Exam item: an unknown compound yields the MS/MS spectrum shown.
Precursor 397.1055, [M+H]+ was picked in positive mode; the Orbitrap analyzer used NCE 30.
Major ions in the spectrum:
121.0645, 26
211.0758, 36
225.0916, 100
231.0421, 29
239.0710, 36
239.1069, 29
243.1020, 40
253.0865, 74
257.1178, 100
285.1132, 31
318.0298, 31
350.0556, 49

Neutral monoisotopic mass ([M+H]+): 397.1055 - 1.0073 = 396.0982 Da
Candidates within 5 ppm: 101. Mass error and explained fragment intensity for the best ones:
C11H21N6O6PS +0.3 ppm, 100%
C19H17N4O4P -1.3 ppm, 100%
C18H21O8P +2.1 ppm, 100%
Tie-break: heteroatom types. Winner C18H21O8P (+2.1 ppm, RDBE 9); runner-up C19H17N4O4P needs more element kinds.
Consistent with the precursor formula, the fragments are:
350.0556 C16H15O7P+, loss of C2H7O
318.0298 C15H11O6P+, loss of C3H11O2
285.1132 C17H17O4+, loss of CH5O4P
257.1178 C16H17O3+, loss of C2H5O5P
253.0865 C16H13O3+, loss of C2H9O5P
Which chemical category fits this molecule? Stilbenes
Name: Fosbretabulin; Formula: C18H21O8P; SMILES: COc1ccc(C=Cc2cc(OC)c(OC)c(OC)c2)cc1OP(=O)(O)O
